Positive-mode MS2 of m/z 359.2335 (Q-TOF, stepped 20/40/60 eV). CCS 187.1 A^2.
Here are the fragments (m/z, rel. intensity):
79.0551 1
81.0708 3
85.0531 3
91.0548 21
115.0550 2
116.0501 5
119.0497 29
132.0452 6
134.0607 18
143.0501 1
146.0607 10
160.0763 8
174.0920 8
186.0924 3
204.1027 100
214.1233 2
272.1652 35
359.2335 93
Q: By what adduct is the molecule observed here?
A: [M+H]+
Q: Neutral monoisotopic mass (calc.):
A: 358.2256
Q: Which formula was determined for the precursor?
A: C21H31N2O3+
Q: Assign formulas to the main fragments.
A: 272.1652 C17H22NO2+; 204.1027 C12H14NO2+; 174.0920 C11H12NO+; 160.0763 C10H10NO+; 146.0607 C9H8NO+; 134.0607 C8H8NO+; 119.0497 C8H7O+; 91.0548 C7H7+
Q: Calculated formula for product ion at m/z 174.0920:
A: C11H12NO+
Q: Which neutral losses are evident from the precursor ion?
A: C4H9NO (morpholine) to 272.1652
Q: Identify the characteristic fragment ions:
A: 91.0548 = benzyl/tropylium
Q: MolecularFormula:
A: C21H30N2O3
Q: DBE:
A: 8
Q: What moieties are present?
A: amide, tertiary amine, benzene ring, morpholine
Q: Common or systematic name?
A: 8-methyl-9-{2-[(morpholin-4-yl)methyl]benzoyl}-6-oxa-9-azaspiro[4.5]decane
Q: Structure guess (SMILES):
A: CC1COC2(CCCC2)CN1C(=O)c1ccccc1CN1CCOCC1
